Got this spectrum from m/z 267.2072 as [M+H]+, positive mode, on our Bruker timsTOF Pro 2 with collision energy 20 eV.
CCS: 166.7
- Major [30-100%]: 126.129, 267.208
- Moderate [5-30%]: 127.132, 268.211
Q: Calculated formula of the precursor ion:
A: C15H27N2O2+
Q: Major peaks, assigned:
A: 126.129 C8H16N+
Q: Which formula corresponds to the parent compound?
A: C15H26N2O2
Q: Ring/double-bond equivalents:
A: 4
Q: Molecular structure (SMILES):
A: C1CCCCN1C(C)(C)C(=O)NC1CC12CC(O)C2
